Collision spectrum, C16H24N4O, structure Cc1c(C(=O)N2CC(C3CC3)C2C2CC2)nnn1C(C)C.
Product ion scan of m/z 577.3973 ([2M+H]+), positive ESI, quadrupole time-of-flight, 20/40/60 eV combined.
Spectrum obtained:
79.0543 (4) C6H7+
84.0806 (6) C5H10N+
93.0704 (3) C7H9+
121.1018 (4) C9H13+
152.0825 (39) C7H10N3O+
181.1092 (61) C8H13N4O+
289.2034 (100) C16H25N4O+
577.3974 (7)
